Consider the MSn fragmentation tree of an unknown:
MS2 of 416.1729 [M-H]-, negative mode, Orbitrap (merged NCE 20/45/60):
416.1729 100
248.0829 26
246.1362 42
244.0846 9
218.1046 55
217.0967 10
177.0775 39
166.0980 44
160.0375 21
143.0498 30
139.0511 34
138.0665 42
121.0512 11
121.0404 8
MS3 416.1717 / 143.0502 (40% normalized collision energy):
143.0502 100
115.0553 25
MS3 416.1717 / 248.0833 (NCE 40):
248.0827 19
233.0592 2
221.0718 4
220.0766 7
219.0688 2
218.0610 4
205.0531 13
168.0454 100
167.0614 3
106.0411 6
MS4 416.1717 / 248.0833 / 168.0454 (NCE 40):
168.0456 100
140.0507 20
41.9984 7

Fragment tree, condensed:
C23H22N5O3-, minus C13H15N5O2 gives C10H7O-
C23H22N5O3-, minus C8H12N2O2 gives C15H10N3O-, minus C4H4N2 gives C11H6NO-
{"formula": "C23H23N5O3", "smiles": "CCOc1ccc2ccccc2c1C(=O)Nc1cc(C)nn1-c1nc(=O)cc(CC)[nH]1"}
